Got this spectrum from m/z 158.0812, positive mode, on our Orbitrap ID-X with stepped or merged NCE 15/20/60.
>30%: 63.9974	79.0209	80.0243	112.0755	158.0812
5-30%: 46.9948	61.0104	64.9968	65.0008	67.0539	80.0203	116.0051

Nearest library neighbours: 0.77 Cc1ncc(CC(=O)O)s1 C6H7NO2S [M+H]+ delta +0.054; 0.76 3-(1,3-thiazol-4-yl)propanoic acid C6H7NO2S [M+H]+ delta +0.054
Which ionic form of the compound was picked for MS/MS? [M+H]+
Formulas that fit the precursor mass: C7H11NO3 (+0.2 ppm)
Write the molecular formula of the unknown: C7H11NO3
Major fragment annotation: 112.0755 C6H10NO+, 67.0539 C5H7+
Neutral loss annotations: CH2O2 (formic acid (or H2O + CO)) to 112.0755
Proposed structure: O=C1CCCCC(C(=O)O)N1
Compound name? 7-oxoazepane-2-carboxylic acid
